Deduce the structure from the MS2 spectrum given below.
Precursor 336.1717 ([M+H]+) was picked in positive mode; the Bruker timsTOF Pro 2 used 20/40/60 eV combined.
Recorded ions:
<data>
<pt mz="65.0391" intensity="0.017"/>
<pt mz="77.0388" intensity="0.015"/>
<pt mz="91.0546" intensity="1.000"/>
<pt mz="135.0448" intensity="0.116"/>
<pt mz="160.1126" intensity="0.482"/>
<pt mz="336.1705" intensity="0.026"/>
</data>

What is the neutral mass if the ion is [M+H]+? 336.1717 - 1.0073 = 335.1644 Da.
Accurate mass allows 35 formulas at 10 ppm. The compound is C20H21N3O2 (+3.1 ppm, 12 rings plus double bonds).
Annotated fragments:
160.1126 C11H14N+, loss of C9H8N2O2
91.0546 C7H7+, loss of C13H15N3O2; benzyl/tropylium
Hence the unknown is COc1ccc(-c2nc(CN(Cc3ccccc3)C3CC3)no2)cc1, corresponding to C20H21N3O2.
